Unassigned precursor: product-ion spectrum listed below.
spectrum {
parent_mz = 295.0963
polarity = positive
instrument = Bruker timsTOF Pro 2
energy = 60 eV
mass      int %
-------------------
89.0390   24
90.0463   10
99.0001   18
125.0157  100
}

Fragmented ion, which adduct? [M+H]+
Anyone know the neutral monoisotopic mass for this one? 294.0884
Which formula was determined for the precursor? C13H16ClN4O2+
Assigned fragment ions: 125.0157 C7H6Cl+; 90.0463 C7H6+; 89.0390 C7H5+
Suggest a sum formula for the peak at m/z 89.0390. C7H5+
Fragment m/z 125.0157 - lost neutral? C6H10N4O2
Key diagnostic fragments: 125.0157 = chlorobenzyl
Which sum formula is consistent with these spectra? C13H15ClN4O2
In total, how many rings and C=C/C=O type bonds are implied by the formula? 8
Key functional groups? carboxylic acid; tertiary amine; benzene ring; aryl chloride
Compound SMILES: C(c1ccc(Cl)cc1)N(CC(=O)O)Cc1cn(C)nn1
